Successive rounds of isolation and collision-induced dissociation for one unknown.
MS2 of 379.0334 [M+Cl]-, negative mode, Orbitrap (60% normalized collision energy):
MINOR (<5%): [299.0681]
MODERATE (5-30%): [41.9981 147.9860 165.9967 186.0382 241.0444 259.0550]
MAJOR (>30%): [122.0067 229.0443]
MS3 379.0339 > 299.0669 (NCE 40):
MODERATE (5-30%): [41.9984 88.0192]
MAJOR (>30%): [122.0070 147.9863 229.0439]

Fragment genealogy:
C14H14ClF2N2O4S- -(CHClO2)-> C13H13F2N2O2S-
Molecular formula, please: C14H14F2N2O4S. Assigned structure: O=C(NC1CCOCCC1(F)F)c1cc2sc(C(=O)O)cc2[nH]1.
